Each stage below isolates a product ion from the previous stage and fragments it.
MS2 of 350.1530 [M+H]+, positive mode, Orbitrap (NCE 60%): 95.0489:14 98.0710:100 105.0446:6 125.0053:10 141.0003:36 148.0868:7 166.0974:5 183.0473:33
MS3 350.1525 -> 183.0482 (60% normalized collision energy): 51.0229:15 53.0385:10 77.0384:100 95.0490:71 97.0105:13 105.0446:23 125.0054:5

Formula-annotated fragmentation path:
C17H24N3O3S+ -(C8H13N3O)-> C9H11O2S+
Predicted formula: C17H23N3O3S
Structure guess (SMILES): Cc1cc(NC(=O)CCCS(=O)(=O)c2ccccc2)n(C(C)C)n1
